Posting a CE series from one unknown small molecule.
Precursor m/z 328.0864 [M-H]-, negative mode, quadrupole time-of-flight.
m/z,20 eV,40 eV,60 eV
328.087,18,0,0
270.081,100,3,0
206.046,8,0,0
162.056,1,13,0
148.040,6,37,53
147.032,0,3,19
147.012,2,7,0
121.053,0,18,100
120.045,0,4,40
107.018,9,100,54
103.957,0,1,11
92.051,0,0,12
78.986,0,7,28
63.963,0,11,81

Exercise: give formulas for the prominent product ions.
270.081 C12H16NO4S-, 162.056 C9H8NO2-, 148.040 C8H6NO2-, 120.045 C7H6NO-, 107.018 C3H7O2S-, 103.957 C2O3S-, 92.051 C6H6N-, 78.986 CH3O2S-
Assigned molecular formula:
C14H19NO6S
What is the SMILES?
Cc1cc(OCC(=O)O)ccc1NC(=O)CS(=O)(=O)C(C)C
